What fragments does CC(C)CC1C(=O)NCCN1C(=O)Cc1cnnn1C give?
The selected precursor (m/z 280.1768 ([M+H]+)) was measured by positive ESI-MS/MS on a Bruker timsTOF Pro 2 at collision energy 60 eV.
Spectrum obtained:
# m/z (Th),RelativeIntensity,ion
125.084,11,C5H9N4+
125.072,7,C6H9N2O+
124.051,100,C5H6N3O+
113.072,12,C5H9N2O+
98.062,22,C5H8NO+
97.077,31,C5H9N2+
97.064,97,C6H9O+
96.057,33,C4H6N3+
96.045,11,C5H6NO+
87.056,15,C3H7N2O+
85.077,20,C4H9N2+
82.066,5,C5H8N+
82.030,31,C4H4NO+
80.050,8,C5H6N+
72.045,6,C3H6NO+
68.051,20,C4H6N+
